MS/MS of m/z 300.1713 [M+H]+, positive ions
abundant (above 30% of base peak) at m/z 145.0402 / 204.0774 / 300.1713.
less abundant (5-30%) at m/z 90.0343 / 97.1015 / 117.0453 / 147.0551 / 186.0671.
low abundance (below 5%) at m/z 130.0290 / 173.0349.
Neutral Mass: 299.1634
Formula: C17H21N3O2
Precursor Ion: C17H22N3O2+
Fragments: 204.0774 C10H10N3O2+, 186.0671 C10H8N3O+, 147.0551 C8H7N2O+, 145.0402 C8H5N2O+, 117.0453 C7H5N2+
Groups: amide; benzene ring; pyrimidine
Smiles: CN(CC1CCCCC1)C(=O)c1nc2ccccc2c(=O)[nH]1
Instrument: Bruker timsTOF Pro 2
Collision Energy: 20/40/60 eV combined
Ccs: 173.0
